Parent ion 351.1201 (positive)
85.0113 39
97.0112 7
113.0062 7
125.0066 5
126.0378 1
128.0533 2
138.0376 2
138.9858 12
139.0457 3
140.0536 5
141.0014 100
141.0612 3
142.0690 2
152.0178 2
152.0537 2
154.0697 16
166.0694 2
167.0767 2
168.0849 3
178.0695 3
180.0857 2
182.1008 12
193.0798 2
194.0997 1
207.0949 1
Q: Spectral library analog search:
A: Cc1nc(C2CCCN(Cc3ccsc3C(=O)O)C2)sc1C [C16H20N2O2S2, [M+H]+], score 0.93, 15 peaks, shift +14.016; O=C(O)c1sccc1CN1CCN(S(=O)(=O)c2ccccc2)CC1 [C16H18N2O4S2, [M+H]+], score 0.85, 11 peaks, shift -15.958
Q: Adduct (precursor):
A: [M+H]+
Q: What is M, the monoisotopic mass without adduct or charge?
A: 350.1123
Q: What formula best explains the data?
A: C17H22N2O2S2
Q: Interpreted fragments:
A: 154.0697 C8H12NS+; 141.0014 C6H5O2S+; 85.0113 C4H5S+
Q: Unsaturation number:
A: 8
Q: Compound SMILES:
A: CC(C)c1csc(C2CCCN(Cc3ccsc3C(=O)O)C2)n1
Q: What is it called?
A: 3-({3-[4-(propan-2-yl)-1,3-thiazol-2-yl]piperidin-1-yl}methyl)thiophene-2-carboxylic acid
Q: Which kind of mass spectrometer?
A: Bruker timsTOF Pro 2
Q: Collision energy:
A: 60 eV
Q: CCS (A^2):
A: 173.7
